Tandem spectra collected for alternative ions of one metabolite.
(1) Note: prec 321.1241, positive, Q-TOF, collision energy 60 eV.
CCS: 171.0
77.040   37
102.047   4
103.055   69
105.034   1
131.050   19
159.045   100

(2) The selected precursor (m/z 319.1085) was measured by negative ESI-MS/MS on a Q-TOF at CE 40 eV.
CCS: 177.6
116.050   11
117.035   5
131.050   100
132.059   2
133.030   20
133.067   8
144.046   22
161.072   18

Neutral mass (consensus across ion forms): 320.1168 from 321.1241 as [M+H]+; 320.1158 from 319.1085 as [M-H]-
Question: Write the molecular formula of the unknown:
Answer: C19H16N2O3
Question: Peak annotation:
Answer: from the [M+H]+ precursor, 159.045 C10H7O2+, 131.050 C9H7O+, 103.055 C8H7+, 102.047 C8H6+, 77.040 C6H5+
Question: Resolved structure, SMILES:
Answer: Cc1oc2ccccc2c1C(=O)N1c2ccccc2CC1C(N)=O
